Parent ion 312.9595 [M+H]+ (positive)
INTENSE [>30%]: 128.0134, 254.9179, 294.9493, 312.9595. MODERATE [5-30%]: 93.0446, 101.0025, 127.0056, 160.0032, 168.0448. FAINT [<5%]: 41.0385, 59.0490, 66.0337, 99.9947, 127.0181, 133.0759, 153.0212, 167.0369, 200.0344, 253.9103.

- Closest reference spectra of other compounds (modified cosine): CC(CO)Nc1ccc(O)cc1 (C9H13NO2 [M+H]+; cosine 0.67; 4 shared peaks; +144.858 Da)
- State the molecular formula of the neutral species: C8H10ClIN2O
- Main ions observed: 294.9493 C8H9ClIN2+, 254.9179 C5H5ClIN2+, 93.0446 C5H5N2+
- Top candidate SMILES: CC(CO)Nc1cc(I)c(Cl)cn1
- Which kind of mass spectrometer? Orbitrap ID-X, MSn scans merged into one pseudo-MS2
- CE: stepped or merged NCE 20/30/40/45/60
